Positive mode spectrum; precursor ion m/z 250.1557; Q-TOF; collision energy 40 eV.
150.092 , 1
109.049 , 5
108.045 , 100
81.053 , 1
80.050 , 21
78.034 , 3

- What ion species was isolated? [M+H]+
- Possible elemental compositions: C10H20FN3O3 (-1.8 ppm), C13H19N3O2 (+2.8 ppm), C11H24NO3P (-3.8 ppm), C8H20ClN7 (+6.2 ppm); 5 CHNOPSFCl formulas within 10 ppm
- Molecular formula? C13H19N3O2
- Can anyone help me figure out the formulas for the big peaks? 108.045 C6H6NO+; 80.050 C5H6N+
- Functional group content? urea, pyridine
- Name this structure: N-{[2-(propan-2-yloxy)pyridin-3-yl]methyl}azetidine-1-carboxamide
- What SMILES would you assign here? CC(C)Oc1ncccc1CNC(=O)N1CCC1
